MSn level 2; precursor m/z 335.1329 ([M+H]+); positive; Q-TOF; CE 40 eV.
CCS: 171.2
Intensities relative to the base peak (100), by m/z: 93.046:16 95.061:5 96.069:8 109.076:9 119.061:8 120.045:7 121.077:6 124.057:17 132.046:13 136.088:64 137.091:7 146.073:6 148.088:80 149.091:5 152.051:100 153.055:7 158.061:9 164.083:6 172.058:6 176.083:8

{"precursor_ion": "C16H17F2N4O2+", "formula": "C16H16F2N4O2", "smiles": "Cc1cncc(NC2CCN(c3ccccc3OC(F)F)C2=O)n1"}
